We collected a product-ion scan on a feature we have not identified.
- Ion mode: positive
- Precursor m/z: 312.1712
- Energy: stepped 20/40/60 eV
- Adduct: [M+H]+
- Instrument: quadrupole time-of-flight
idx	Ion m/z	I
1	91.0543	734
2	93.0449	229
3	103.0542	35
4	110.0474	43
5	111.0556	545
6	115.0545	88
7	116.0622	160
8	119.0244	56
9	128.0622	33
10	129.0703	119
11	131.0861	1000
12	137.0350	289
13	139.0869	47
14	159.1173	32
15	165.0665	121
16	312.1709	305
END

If [M+H]+ is correct, the neutral compound is 312.1712 - 1.0073 = 311.1639 Da.
10 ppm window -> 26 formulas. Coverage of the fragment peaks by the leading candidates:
C18H21N3O2 +1.8 ppm, 100%
C15H22FN3O3 -1.9 ppm, 100%
C11H18FN9O +6.7 ppm, 88%
C15H25N3O2S -9.1 ppm, 100%
Parsimony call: C18H21N3O2 (+1.8 ppm, RDBE 10) beats C15H22FN3O3, which covers the fragments equally but needs more heteroatom kinds.
Annotated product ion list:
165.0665 C8H9N2O2+, loss of C10H13N
137.0350 C6H5N2O2+, loss of C12H17N
131.0861 C10H11+, loss of C8H11N3O2
129.0703 C10H9+, loss of C8H13N3O2
116.0622 C9H8+, loss of C9H14N3O2
115.0545 C9H7+, loss of C9H15N3O2
111.0556 C5H7N2O+, loss of C13H15NO
93.0449 C5H5N2+, loss of C13H17NO2
91.0543 C7H7+, loss of C11H15N3O2; benzyl/tropylium
Each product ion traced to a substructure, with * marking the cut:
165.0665 *C(=O)Nc1cccnc1OCC
137.0350 *Oc1ncccc1NC(*)=O
131.0861 *C(c1ccccc1)C1CC1
129.0703 *C(c1ccccc1)C1CC1
Assigned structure CCOc1ncccc1NC(=O)NC(c1ccccc1)C1CC1; molecular formula C18H21N3O2.
